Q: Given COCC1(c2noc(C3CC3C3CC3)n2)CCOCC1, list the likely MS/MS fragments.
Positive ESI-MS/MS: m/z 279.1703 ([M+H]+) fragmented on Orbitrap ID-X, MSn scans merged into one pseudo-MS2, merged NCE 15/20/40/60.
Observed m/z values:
**s (> 30 %)** 171.1128
**m (5–30 %)** 55.0179 67.0542 70.0526 79.0543 81.0698 94.0651 97.0761 98.0839 121.0759 122.0600 126.0788 154.0862 279.1710
**w (≤ 5 %)** 53.0386 81.0573 83.0604 95.0492 127.0753 139.0865
